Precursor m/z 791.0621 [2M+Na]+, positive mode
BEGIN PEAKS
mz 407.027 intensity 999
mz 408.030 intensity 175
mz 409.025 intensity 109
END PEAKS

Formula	C16H17ClN2O3S2
Instrument	Bruker timsTOF Pro 2
Collision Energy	40 eV
Ccs	253.2
